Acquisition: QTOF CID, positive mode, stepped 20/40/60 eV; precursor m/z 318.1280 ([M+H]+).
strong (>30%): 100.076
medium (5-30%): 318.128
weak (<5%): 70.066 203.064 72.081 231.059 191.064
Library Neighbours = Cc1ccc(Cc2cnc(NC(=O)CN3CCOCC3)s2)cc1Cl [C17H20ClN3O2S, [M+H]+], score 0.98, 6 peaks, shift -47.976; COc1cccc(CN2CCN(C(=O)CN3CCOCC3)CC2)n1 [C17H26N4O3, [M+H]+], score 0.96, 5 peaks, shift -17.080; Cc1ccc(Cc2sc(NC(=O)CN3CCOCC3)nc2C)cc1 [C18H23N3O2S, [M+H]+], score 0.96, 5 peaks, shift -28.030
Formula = C16H19N3O2S
Fragments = 100.076 C5H10NO+, 70.066 C4H8N+
Diagnostic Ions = 100.076 = methylene-morpholinium
Smiles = c1ccc(-c2sc(NC(=O)CN3CCOCC3)nc2C)cc1
Name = N-(4-methyl-5-phenyl-1,3-thiazol-2-yl)-2-(morpholin-4-yl)acetamide
